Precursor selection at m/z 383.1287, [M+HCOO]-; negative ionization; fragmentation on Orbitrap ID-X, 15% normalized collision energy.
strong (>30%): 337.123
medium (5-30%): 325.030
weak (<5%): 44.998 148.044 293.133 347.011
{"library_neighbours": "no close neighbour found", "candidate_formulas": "C15H20FN4O2P (-0.9 ppm), C16H22N2O4S (+1.4 ppm), C13H20F6O3 (-3.5 ppm), C9H16F6N6O (+4.5 ppm); 34 CHNOPSFCl formulas within 5 ppm", "formula": "C16H22N2O4S", "fragments": "337.123 C16H21N2O4S-, 293.133 C15H21N2O2S-"}
